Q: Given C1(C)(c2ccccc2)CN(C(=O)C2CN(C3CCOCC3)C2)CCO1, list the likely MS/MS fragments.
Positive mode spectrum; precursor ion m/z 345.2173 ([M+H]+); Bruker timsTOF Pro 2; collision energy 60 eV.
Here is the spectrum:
(70.0666 0.26) (C4H8N+)
(91.0552 0.52) (C7H7+)
(98.0602 0.11) (C5H8NO+)
(99.0449 0.26) (C5H7O2+)
(105.0705 0.20) (C8H9+)
(114.0920 0.12) (C6H12NO+)
(115.0549 0.56) (C9H7+)
(117.0709 0.84) (C9H9+)
(128.0630 0.33) (C10H8+)
(130.0667 0.11) (C9H8N+)
(131.0734 0.15) (C9H9N+)
(132.0811 0.19) (C9H10N+)
(133.0889 0.27) (C9H11N+)
(134.0971 0.26) (C9H12N+)
(143.0867 0.16) (C11H11+)
(144.0816 0.17) (C10H10N+)
(146.0973 0.31) (C10H12N+)
(160.1132 0.24) (C11H14N+)
(178.1235 1.00) (C11H16NO+)
Ion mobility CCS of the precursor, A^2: 183.0
